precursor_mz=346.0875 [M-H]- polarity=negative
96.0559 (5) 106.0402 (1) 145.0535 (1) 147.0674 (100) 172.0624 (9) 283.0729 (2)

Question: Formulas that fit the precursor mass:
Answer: C12H20ClF2NO6 (+0.2 ppm), C16H15ClFN5O (-0.4 ppm), C11H24Cl2N3O3P (+4.4 ppm), C11H23FNO6PS (-5.8 ppm); 85 CHNOPSFCl formulas within 10 ppm
Question: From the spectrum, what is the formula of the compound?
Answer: C16H15ClFN5O
Question: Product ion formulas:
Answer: 172.0624 C8H6N5-; 147.0674 C7H7N4-
Question: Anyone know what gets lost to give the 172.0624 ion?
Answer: C8H8ClFO
Question: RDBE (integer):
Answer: 11
Question: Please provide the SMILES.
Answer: Cc1cc2nccc(NC(=O)NC(C)c3c(F)cccc3Cl)n2n1
Question: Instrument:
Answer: Bruker timsTOF Pro 2
Question: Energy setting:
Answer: 40 eV
Question: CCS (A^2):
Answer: 194.9
